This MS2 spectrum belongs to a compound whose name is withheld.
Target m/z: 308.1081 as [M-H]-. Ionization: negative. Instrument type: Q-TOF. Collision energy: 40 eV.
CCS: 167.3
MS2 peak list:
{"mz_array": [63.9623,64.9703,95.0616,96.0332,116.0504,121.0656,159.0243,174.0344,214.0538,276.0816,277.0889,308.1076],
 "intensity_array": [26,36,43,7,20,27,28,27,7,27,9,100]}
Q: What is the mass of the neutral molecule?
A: 309.1147
Q: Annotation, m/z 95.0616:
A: C5H7N2-
Q: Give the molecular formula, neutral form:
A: C14H19N3O3S
Q: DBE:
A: 7
Q: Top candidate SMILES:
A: c1(C)cnn(C)c1S(=O)(=O)NCc1ccc(CCO)cc1
Q: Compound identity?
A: N-{[4-(2-hydroxyethyl)phenyl]methyl}-1,4-dimethyl-1H-pyrazole-5-sulfonamide
